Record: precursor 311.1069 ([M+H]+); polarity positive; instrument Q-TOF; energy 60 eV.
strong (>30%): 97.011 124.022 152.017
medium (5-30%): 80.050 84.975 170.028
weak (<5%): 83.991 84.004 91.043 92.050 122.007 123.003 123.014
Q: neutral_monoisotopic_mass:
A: 310.0987
Q: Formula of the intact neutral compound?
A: C14H18N2O4S
Q: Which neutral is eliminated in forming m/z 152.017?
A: C7H13NO3
Q: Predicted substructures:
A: carboxylic acid; amide; thiazole
Q: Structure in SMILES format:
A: O=C(O)CN(C(=O)c1csc(C2CC2)n1)C1CCOCC1
